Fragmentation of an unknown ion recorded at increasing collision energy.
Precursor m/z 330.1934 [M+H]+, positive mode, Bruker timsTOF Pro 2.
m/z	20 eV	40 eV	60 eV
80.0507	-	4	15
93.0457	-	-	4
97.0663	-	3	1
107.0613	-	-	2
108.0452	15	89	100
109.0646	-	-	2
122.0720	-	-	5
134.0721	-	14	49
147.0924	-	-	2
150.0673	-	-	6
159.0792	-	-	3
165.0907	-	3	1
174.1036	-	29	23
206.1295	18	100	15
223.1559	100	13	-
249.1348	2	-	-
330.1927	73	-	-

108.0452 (C6H6NO+) becomes the base peak at high energy, while 223.1559 (C11H19N4O+) holds that role at low energy.
Question: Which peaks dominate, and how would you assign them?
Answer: 223.1559 C11H19N4O+; 206.1295 C11H16N3O+; 174.1036 C10H12N3+; 134.0721 C7H8N3+; 108.0452 C6H6NO+; 80.0507 C5H6N+
Question: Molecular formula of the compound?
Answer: C17H23N5O2
Question: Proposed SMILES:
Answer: c1[nH]cc(C(=O)NCC2CC(OC)CN2c2cc(C)ncn2)c1C
Question: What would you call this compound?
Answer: N-{[(2S,4S)-4-methoxy-1-(6-methylpyrimidin-4-yl)pyrrolidin-2-yl]methyl}-4-methyl-1H-pyrrole-3-carboxamide
